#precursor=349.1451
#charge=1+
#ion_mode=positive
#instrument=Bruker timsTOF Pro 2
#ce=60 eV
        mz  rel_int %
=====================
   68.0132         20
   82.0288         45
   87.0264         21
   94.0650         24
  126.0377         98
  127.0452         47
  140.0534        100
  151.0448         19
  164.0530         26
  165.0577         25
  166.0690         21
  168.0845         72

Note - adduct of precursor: [M+H]+
Which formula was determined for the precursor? C15H21N6O2S+
Chemical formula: C15H20N6O2S
Hydrogen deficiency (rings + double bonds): 9
SMILES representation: Cc1nc(C2CCCN(C(=O)c3cn(CC(N)=O)nn3)C2)sc1C
